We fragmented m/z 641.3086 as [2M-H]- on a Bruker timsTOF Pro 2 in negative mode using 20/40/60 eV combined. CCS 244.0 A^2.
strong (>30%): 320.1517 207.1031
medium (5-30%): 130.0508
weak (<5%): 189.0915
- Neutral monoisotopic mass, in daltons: 321.1576
- Top-ranked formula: C17H23NO5
- Peak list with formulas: 320.1517 C17H22NO5-, 130.0508 C5H8NO3-
- Hydrogen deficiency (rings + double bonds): 7
- Detected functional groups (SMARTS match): carboxylic acid, amide, methoxy, benzene ring, morpholine
- Propose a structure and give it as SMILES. O=C(O)C1COCCN1C(=O)CCCCc1ccc(OC)cc1
